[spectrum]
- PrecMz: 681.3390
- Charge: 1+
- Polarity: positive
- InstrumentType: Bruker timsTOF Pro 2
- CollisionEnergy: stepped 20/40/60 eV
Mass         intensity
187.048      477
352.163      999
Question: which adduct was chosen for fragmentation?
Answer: [2M+Na]+
Question: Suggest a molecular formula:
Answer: C18H23N3O3
Question: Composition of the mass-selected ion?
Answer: C36H46N6NaO6+
Question: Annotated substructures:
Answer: urea; pyridine; piperidine; furan
Question: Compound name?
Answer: N-(1,4-dimethyl-2-oxo-1,2-dihydropyridin-3-yl)-2-(furan-2-yl)-4-methylpiperidine-1-carboxamide
Question: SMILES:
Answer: Cc1ccn(C)c(=O)c1NC(=O)N1CCC(C)CC1c1ccco1
